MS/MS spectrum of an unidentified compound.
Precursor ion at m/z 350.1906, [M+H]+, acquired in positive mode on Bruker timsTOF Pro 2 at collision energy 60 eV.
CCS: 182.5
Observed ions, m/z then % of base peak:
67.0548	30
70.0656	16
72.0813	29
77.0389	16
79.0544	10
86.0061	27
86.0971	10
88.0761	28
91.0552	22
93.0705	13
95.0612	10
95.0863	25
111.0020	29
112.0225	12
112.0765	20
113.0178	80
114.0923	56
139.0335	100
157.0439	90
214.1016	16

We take [M+H]+, so the intact neutral weighs 350.1906 - 1.0073 = 349.1833 Da.
How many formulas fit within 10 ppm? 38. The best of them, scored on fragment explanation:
C15H28FN3O3S -0.6 ppm, 100%
C18H27N3O2S +2.7 ppm, 100%
C11H24FN9OS +7.1 ppm, 100%
Fragment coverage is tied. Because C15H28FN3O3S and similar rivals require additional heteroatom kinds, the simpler C18H27N3O2S is chosen (+2.7 ppm; RDBE 7).
Main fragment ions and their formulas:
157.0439 C6H9N2OS+, loss of C12H19NO
139.0335 C6H7N2S+, loss of C12H21NO2
114.0923 C6H12NO+, loss of C12H16N2OS
113.0178 C4H5N2S+, loss of C14H23NO2
111.0020 C4H3N2S+, loss of C14H25NO2
88.0761 C4H10NO+, loss of C14H18N2OS
86.0061 C3H4NS+, loss of C15H24N2O2
72.0813 C4H10N+, loss of C14H18N2O2S
67.0548 C5H7+, loss of C13H21N3O2S
The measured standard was 3,3-dicyclopropyl-N-[(4-methylmorpholin-2-yl)methyl]-N-(1,3-thiazol-2-yl)propanamide (C18H27N3O2S), SMILES C1CC1C(CC(=O)N(CC1CN(C)CCO1)c1nccs1)C1CC1.
